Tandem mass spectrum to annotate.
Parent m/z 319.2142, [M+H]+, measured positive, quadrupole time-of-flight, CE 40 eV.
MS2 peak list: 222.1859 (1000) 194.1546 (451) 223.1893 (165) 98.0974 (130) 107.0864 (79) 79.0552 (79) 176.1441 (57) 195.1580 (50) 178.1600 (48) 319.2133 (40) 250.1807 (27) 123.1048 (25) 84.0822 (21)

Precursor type [M+H]+; M(neutral) = 319.2142 - 1.0073 = 318.2069 Da.
The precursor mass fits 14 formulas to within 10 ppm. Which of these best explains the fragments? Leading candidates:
C14H27FN4O3 +0.6 ppm, 82%
C15H31N2O3P -1.0 ppm, 85%
C17H26N4O2 +4.2 ppm, 85%
C10H23FN10O +9.1 ppm, 85%
Result: C17H26N4O2 (+4.2 ppm, RDBE 7). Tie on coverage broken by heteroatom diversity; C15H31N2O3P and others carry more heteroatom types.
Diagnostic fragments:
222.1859 C14H24NO+, loss of C3H3N3O
194.1546 C12H20NO+, loss of C5H7N3O
178.1600 C12H20N+, loss of C5H7N3O2
176.1441 C12H18N+, loss of C5H9N3O2
107.0864 C8H11+, loss of C9H16N4O2
98.0974 C6H12N+, loss of C11H15N3O2
79.0552 C6H7+, loss of C11H20N4O2
Proposed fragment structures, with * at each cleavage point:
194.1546 *N1CC(C)(C)OC2(CC3CCC2C3)C1
107.0864 *CC1(*)CC2CCC1C2
79.0552 *CC1CCC(*)C1
Verdict: C(=O)(C(C)n1cncn1)N1CC(C)(C)OC2(CC3CCC2C3)C1 (formula C17H26N4O2).
